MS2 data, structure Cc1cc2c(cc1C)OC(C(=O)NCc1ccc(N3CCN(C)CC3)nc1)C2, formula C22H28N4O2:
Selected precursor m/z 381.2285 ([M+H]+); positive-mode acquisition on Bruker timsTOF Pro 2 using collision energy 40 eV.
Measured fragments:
BEGIN PEAKS
• mz: 106.0657 intensity: 27
• mz: 133.0764 intensity: 166 id: C8H9N2+
• mz: 135.0910 intensity: 27 id: C8H11N2+
• mz: 147.0867 intensity: 26
• mz: 150.1029 intensity: 45 id: C8H12N3+
• mz: 160.0887 intensity: 56 id: C9H10N3+
• mz: 161.0987 intensity: 58
• mz: 176.0823 intensity: 159 id: C9H10N3O+
• mz: 190.1343 intensity: 147 id: C11H16N3+
• mz: 296.1768 intensity: 40 id: C18H22N3O+
• mz: 324.1714 intensity: 1000 id: C19H22N3O2+
• mz: 350.1873 intensity: 69 id: C21H24N3O2+
END PEAKS
